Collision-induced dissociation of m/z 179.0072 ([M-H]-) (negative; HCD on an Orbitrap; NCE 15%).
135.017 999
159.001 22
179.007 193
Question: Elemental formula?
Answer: C5H3F3N2O2
Question: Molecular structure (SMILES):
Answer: O=C(O)c1nc[nH]c1C(F)(F)F
